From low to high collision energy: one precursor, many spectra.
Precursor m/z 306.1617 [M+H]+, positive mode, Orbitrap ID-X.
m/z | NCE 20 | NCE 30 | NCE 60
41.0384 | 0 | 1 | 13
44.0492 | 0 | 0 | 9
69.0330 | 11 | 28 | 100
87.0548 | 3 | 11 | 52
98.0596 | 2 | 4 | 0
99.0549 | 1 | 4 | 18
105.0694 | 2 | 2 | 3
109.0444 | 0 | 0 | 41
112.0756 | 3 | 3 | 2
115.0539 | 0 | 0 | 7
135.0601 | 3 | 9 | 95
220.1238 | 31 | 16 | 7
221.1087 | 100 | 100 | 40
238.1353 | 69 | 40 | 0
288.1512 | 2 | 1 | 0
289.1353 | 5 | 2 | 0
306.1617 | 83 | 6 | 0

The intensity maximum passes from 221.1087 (C12H14FN2O+) at low energy to 69.0330 (C4H5O+) at high energy.
Question: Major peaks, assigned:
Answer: 238.1353 C12H17FN3O+; 221.1087 C12H14FN2O+; 220.1238 C12H15FN3+; 135.0601 C9H8F+; 109.0444 C7H6F+; 99.0549 C4H7N2O+; 87.0548 C3H7N2O+; 69.0330 C4H5O+
Question: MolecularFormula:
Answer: C16H20FN3O2
Question: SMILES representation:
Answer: O=C(NCC(Cc1cccc(F)c1)N1CCNC1=O)C1CC1
